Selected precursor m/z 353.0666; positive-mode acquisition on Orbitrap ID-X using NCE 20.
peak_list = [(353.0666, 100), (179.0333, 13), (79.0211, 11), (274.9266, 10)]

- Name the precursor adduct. [M+H]+
- MolecularFormula: C19H12O7
- Write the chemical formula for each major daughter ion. 179.0333 C9H7O4+
- What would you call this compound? Daphnoretin
- Which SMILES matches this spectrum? COc1cc2cc(Oc3ccc4ccc(=O)oc4c3)c(=O)oc2cc1O
- In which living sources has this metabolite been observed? Wikstroemia indica, Stellera chamaejasme, Securigera varia, Edgeworthia chrysantha and others
